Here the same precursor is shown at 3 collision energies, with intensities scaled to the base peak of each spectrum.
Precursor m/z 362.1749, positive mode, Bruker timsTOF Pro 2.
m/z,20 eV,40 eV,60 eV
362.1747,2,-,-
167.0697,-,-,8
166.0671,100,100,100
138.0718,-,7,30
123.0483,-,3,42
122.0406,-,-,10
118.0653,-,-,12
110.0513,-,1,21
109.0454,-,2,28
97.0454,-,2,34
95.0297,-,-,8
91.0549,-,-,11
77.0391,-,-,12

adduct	[M+H]+
formula	C16H20FN7O2
smiles	CN(C)c1ccc(C(=O)N2CCN(C(=O)Cn3cnnn3)CC2)c(F)c1
